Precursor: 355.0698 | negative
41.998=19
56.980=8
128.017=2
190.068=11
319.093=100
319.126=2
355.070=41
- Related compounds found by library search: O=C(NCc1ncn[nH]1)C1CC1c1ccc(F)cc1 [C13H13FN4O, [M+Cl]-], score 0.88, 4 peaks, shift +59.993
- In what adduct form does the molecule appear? [M+Cl]-
- Formula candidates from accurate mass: C13H18F2N2O3S (-0.7 ppm), C24H13F (+0.8 ppm), C10H19F3N2O4S (-4.3 ppm); 34 CHNOPSFCl formulas within 5 ppm
- Elemental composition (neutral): C13H18F2N2O3S
- Degree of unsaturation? 5
- Canonical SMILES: COCc1ncc(C(=O)NCC2(O)CCC(F)(F)CC2)s1
- Instrument: Orbitrap ID-X
- Energy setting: NCE 15/20/60 merged
